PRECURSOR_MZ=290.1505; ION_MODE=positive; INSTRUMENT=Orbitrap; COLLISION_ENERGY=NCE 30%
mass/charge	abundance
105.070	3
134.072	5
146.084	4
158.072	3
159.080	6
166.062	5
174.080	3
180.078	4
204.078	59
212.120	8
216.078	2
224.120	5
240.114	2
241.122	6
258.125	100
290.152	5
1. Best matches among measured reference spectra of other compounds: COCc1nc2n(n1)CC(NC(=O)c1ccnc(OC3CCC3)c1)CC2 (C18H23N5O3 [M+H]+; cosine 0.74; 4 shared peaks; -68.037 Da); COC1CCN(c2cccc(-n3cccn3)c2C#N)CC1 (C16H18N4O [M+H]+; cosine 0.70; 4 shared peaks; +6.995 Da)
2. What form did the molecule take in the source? [M+H]+
3. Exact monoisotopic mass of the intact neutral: 289.1426
4. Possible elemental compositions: C15H19N3O3 (+2.0 ppm), C13H24NO4P (-3.7 ppm), C11H23F3NO2P (+4.7 ppm); 11 CHNOPSFCl formulas within 5 ppm
5. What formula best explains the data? C15H19N3O3
6. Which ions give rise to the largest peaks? 258.125 C14H16N3O2+, 241.122 C14H15N3O+, 224.120 C14H14N3+, 204.078 C10H10N3O2+, 180.078 C8H10N3O2+, 166.062 C7H8N3O2+, 158.072 C9H8N3+, 134.072 C7H8N3+
7. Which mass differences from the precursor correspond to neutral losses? CH4O (methanol) to 258.125
8. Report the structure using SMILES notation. C12CC3CN(c4ncc(C)cc4[N+](=O)[O-])C(C3C1)C2OC
